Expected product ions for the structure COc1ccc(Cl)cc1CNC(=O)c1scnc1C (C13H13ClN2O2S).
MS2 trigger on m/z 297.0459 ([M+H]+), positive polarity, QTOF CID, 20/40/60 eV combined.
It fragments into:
strong (>30%): 100.0218 125.0157 155.0264 297.0465
medium (5-30%): 73.0108 156.0239
CCS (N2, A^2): 171.5
